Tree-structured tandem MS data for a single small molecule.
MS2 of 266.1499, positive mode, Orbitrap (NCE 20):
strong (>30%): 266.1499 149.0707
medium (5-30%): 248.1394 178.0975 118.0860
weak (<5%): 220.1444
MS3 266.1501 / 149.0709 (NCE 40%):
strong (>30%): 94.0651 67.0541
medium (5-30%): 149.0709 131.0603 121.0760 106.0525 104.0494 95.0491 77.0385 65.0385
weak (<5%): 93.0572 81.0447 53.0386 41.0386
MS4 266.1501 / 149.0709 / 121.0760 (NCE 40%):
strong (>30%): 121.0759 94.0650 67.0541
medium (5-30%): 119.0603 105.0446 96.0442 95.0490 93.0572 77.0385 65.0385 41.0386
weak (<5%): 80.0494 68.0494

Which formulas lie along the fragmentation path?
C13H20N3O3+, minus C5H11NO2 gives C8H9N2O+, minus CO gives C7H9N2+
Question: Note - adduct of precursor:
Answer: [M+H]+
Question: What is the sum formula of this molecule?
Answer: C13H19N3O3
Question: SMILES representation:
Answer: CC(C)c1ncncc1C(=O)NCC(C)(C)C(=O)O
